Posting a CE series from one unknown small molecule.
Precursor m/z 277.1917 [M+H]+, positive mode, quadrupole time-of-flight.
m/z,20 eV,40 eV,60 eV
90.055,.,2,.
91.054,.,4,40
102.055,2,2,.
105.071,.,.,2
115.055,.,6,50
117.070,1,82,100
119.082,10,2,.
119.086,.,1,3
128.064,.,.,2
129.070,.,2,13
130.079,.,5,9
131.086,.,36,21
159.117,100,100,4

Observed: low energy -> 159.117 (C12H15+) base peak; high energy -> 117.070 (C9H9+) base peak.
{"fragments": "159.117 C12H15+, 131.086 C10H11+, 129.070 C10H9+, 119.082 C4H11N2O2+, 117.070 C9H9+, 115.055 C9H7+, 91.054 C7H7+", "formula": "C16H24N2O2", "smiles": "COC(CN)C(=O)NC(C)c1ccc2c(c1)CCCC2"}
